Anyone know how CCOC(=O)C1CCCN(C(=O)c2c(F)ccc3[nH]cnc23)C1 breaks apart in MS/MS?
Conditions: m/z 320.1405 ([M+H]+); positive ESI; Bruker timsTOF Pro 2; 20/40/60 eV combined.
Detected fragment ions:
M/Z | relative abundance
:-: | :-:
108.0247 | 9
135.0356 | 26
158.1177 | 2
163.0304 | 100
181.0408 | 2
274.0992 | 5
320.1407 | 27
Collision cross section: 171.2
